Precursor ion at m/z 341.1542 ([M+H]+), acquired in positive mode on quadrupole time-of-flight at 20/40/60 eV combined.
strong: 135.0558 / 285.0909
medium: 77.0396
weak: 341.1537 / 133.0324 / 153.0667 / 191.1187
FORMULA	C16H24N2O4S
NAME	1,1-dioxo-1lambda6-thian-3-yl 1-tert-butyl-5-cyclopropyl-1H-pyrazole-3-carboxylate
SMILES	CC(C)(C)n1nc(C(=O)OC2CCCS(=O)(=O)C2)cc1C1CC1
